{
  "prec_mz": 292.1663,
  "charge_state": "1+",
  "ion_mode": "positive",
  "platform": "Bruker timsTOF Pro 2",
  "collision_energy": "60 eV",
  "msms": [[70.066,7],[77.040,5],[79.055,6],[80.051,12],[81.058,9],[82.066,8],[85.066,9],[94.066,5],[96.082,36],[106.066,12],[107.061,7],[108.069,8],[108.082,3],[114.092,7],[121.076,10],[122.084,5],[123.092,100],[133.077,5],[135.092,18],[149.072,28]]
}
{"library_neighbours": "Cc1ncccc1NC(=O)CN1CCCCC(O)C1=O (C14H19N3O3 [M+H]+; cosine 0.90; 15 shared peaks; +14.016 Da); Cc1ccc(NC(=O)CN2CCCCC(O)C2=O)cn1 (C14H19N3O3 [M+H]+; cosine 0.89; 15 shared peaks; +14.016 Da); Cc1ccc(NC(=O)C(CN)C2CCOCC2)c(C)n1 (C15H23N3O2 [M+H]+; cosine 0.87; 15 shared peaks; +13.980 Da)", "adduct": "[M+H]+", "candidate_formulas": "C15H21N3O3 (+2.5 ppm), C13H26NO4P (-3.2 ppm), C10H19F2N7O (-9.9 ppm); 15 CHNOPSFCl formulas within 10 ppm", "formula": "C15H21N3O3", "precursor_ion": "C15H22N3O3+", "smiles": "Cc1ccc(NC(=O)CN2CCCCC(O)C2=O)c(C)n1"}
